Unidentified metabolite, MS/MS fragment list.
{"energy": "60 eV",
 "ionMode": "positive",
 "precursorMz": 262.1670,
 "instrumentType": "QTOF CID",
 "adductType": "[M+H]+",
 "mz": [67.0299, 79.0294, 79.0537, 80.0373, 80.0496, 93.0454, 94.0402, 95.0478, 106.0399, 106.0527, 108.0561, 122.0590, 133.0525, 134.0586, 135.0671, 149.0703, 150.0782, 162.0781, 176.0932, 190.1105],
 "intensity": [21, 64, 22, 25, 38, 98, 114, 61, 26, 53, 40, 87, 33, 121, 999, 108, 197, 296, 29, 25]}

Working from [M+H]+: M = 262.1670 - 1.0073 = 261.1597 Da.
How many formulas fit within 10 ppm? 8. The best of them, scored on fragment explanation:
C10H20FN5O2 -1.5 ppm, 76%
C13H19N5O +2.9 ppm, 100%
C11H24N3O2P -3.4 ppm, 73%
We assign C13H19N5O, which fits the MS/MS peaks best (+2.9 ppm; RDBE = 7).
Peak-by-peak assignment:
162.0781 C7H8N5+, loss of C6H12O
150.0782 C6H8N5+, loss of C7H12O
135.0671 C6H7N4+, loss of C7H13NO
133.0525 C6H5N4+, loss of C7H15NO
95.0478 C6H7O+, loss of C7H13N5
80.0496 C5H6N+, loss of C8H14N4O
Annotation: Cc1nnc2ccc(NCC3CC(C)OC3C)nn12, C13H19N5O
WARNING: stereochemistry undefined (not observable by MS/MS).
